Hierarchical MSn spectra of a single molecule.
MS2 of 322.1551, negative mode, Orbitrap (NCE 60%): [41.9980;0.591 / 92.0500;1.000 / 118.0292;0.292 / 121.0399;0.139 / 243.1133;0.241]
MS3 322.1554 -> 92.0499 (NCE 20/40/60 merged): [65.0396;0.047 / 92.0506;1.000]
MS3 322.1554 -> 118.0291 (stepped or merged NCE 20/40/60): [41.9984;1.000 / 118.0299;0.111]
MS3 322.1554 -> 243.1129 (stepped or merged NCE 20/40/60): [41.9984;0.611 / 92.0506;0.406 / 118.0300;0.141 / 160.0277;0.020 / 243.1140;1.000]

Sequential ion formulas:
C19H20N3O2- -(C13H14N2O2)-> C6H6N-
C19H20N3O2- -(C12H16N2O)-> C7H4NO-
C19H20N3O2- -(C5H5N)-> C14H15N2O2-
Which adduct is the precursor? [M-H]-. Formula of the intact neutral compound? C19H21N3O2. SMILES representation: C1CCCC(NC(=O)c2cccc(NC(=O)c3cccnc3)c2)C1.
